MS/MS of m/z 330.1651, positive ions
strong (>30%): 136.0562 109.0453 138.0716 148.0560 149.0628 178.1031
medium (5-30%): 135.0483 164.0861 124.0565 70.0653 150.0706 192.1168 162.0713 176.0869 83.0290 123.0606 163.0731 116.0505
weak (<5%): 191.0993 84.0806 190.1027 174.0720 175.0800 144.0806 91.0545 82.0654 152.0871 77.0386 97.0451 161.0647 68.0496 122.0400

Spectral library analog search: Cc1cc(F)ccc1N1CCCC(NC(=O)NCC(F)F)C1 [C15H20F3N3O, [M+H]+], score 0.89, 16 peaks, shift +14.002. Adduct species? [M+H]+. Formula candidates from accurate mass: C15H24FN3O2S (+1.5 ppm), C12H26Cl2FN5 (+8.8 ppm), C10H22F3N7S (-9.5 ppm); 39 CHNOPSFCl formulas within 10 ppm. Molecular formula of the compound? C15H24FN3O2S. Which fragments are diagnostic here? 109.0453 = fluorobenzyl. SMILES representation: Cc1cc(F)ccc1N1CCCC(NS(=O)(=O)NC(C)C)C1. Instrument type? Bruker timsTOF Pro 2. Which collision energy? 60 eV. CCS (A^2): 179.4.
